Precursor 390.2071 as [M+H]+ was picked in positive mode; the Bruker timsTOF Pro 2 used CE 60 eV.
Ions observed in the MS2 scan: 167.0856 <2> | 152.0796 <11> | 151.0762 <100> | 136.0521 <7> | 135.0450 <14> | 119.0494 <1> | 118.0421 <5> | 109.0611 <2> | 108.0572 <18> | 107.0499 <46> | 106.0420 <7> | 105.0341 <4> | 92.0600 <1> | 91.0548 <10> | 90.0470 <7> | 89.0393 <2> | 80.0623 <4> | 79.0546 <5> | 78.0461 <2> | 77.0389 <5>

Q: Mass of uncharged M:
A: 389.1991
Q: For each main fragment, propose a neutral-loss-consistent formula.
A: 151.0762 C9H11O2+; 135.0450 C8H7O2+; 107.0499 C7H7O+
Q: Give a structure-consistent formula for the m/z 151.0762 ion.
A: C9H11O2+
Q: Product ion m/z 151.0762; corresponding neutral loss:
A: C16H17NO
Q: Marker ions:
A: 107.0499 = hydroxybenzyl; 91.0548 = benzyl/tropylium; 77.0389 = phenyl
Q: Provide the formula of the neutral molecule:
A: C25H27NO3
Q: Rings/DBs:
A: 13
Q: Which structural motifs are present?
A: amide; methoxy; benzene ring
Q: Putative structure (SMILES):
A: COc1ccc(CN(C)C(=O)CC(c2ccccc2)c2ccccc2)cc1OC
Q: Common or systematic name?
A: N-[(3,4-dimethoxyphenyl)methyl]-N-methyl-3,3-diphenylpropanamide
